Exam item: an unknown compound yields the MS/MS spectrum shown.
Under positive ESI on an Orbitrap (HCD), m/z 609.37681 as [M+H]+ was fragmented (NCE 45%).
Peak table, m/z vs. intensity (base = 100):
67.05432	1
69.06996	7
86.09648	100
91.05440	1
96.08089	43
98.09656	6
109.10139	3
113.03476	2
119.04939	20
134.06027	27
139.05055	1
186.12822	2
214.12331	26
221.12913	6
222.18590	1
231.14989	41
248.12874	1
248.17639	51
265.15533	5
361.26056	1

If [M+H]+ is correct, the neutral compound is 609.37681 - 1.0073 = 608.3695 Da.
Even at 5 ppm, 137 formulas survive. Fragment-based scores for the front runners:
C30H49FN6O6 -0.4 ppm, 100%
C31H53N4O6P -1.2 ppm, 100%
C33H48N6O5 +1.5 ppm, 100%
Coverage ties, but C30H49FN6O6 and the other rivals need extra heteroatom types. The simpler C33H48N6O5 is right (+1.5 ppm; RDBE 13).
What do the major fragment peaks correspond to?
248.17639 C14H22N3O+, loss of C19H27N3O4
231.14989 C14H19N2O+, loss of C19H30N4O4
134.06027 C8H8NO+, loss of C25H41N5O4
96.08089 C6H10N+, loss of C27H39N5O5
86.09648 C5H12N+, loss of C28H37N5O5; leucine/isoleucine immonium
We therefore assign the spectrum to CCC(C)C(NC(=O)C(CC1CCCCC1)NC(=O)c1ccno1)C(=O)NCc1cccc(C(=O)N2CCC(CN)CC2)c1, a compound of formula C33H48N6O5.
Because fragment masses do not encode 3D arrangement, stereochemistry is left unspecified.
